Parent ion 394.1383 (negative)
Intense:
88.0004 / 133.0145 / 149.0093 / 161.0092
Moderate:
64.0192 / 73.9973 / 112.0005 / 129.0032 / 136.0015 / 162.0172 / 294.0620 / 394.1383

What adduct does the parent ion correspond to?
[M-H]-
Calculate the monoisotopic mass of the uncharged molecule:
395.1457
Formulas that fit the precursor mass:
C12H28F2N3O5PS (+0.1 ppm), C19H20F3N3O3 (-0.3 ppm), C14H23F6N3OS (-2.6 ppm); 68 CHNOPSFCl formulas within 5 ppm
Provide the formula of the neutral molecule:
C19H20F3N3O3
Determine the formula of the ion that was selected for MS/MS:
C19H19F3N3O3-
Top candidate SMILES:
O=C(NC(CN1CCOCC1)c1ccccc1)c1cc(C(F)(F)F)c[nH]c1=O
Instrument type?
Orbitrap ID-X, MSn scans merged into one pseudo-MS2
CE:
NCE 20/40/45/60 merged
